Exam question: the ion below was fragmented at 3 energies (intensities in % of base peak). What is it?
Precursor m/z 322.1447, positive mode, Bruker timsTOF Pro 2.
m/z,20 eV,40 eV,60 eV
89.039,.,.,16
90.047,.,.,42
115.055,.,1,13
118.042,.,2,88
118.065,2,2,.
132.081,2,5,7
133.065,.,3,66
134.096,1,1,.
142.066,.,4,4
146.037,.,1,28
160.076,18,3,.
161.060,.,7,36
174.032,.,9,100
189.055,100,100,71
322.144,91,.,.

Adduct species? [M+H]+
Identify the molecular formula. C20H19NO3
Top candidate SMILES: c1cc(OC)cc2c(C(=O)N3c4ccccc4CC3C)c(C)oc12
